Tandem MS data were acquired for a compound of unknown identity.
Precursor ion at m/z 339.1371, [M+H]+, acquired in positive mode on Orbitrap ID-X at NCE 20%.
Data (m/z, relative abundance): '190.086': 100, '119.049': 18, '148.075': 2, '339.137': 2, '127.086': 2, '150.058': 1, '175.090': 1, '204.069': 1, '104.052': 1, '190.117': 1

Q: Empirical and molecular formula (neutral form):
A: C16H22N2O4S
Q: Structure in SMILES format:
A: CSCCC(NC(=O)CCNC(=O)c1ccc(C)cc1)C(=O)O
